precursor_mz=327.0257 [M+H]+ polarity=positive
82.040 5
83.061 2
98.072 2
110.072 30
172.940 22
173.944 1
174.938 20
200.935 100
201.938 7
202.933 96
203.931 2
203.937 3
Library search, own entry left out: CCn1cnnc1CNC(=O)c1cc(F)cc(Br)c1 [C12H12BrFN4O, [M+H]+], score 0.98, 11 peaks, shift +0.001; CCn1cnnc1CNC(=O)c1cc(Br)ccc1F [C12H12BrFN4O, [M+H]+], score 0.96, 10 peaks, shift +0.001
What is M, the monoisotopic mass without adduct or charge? 326.0179
Formula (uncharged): C12H12BrFN4O
The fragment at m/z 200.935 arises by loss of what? C5H10N4
Calc. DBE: 8
What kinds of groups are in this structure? amide, benzene ring, aryl fluoride, aryl bromide
Translate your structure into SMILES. C(C)n1cnnc1CNC(=O)c1cc(F)ccc1Br
MS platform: Bruker timsTOF Pro 2
Which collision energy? 40 eV
Collision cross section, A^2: 162.6
